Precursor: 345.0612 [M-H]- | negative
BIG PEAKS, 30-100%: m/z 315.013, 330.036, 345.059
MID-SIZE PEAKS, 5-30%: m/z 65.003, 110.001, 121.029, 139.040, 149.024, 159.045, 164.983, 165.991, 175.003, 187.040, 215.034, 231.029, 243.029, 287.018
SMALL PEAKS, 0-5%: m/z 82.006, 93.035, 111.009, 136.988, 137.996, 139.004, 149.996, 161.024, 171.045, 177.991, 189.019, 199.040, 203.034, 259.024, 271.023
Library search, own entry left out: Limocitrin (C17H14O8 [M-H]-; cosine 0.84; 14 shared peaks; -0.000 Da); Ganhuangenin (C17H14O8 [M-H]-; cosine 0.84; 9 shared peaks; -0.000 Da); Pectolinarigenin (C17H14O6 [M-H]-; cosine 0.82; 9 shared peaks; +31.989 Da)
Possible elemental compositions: C17H14O8 (-1.1 ppm), C18H18O3S2 (-3.6 ppm), C11H10ClF3N8 (+4.5 ppm); 61 CHNOPSFCl formulas within 5 ppm
What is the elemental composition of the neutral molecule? C17H14O8
Fragment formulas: 315.013 C15H7O8-, 287.018 C14H7O7-, 203.034 C11H7O4-, 189.019 C10H5O4-, 187.040 C11H7O3-, 175.003 C9H3O4-, 93.035 C6H5O-
Notes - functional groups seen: phenol; methoxy; benzene ring
Inferred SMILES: COc1c(O)cc2oc(-c3ccc(O)c(O)c3)c(OC)c(=O)c2c1O
Which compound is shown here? Axillarin
Known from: Artemisia annua, Iva hayesiana, Iva axillaris, Francoeuria undulata, among others
Instrument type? Orbitrap ID-X, MSn scans merged into one pseudo-MS2
CE: merged NCE 20/30/40/60
